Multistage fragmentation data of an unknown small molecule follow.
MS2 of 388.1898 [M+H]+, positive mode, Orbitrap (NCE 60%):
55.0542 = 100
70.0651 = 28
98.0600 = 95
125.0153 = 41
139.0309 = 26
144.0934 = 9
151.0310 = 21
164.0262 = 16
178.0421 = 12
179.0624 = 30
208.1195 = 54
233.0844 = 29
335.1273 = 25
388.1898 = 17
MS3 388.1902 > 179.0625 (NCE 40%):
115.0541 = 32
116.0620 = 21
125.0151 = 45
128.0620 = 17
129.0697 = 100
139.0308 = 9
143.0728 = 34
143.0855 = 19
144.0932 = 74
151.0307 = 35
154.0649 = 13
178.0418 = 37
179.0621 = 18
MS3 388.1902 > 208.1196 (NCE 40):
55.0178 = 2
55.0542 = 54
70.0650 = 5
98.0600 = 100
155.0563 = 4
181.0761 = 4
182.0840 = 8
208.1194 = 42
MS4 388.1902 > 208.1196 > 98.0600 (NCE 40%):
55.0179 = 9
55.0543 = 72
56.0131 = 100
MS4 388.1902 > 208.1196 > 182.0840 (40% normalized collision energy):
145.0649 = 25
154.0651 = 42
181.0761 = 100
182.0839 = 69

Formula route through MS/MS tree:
C20H27ClN5O+ -(C9H15N5O)-> C11H12Cl+
C20H27ClN5O+ -(C11H13Cl)-> C9H14N5O+ -(C4H6N4)-> C5H8NO+
1. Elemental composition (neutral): C20H26ClN5O
2. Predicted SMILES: Cn1c(C(=O)N2CCCC2)nnc1N1CCC(C)(c2cccc(Cl)c2)CC1
